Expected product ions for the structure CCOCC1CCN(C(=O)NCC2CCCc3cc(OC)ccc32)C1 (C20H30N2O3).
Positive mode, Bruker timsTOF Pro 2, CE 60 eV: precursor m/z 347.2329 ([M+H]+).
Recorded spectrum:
[(84.081 998)[C5H10N+] (91.054 475)[C7H7+] (121.065 606)[C8H9O+] (131.050 435)[C9H7O+] (145.065 739)[C10H9O+] (146.073 770)[C10H10O+] (160.089 1000)[C11H12O+] (175.112 562)[C12H15O+]]
